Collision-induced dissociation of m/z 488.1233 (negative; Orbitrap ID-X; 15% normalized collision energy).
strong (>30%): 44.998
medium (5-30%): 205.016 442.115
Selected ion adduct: [M+HCOO]-. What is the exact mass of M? 443.1248. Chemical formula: C22H22ClN3O5. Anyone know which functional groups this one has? amide; methoxy; benzene ring; aryl chloride. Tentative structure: COc1cc(C(=O)NCCn2nc(-c3ccc(Cl)cc3)ccc2=O)cc(OC)c1OC.
